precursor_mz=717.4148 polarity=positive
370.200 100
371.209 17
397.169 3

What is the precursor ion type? [2M+Na]+. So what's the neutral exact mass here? 347.2121. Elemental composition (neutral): C18H26FN5O. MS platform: Bruker timsTOF Pro 2. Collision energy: 20 eV. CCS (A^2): 260.4.
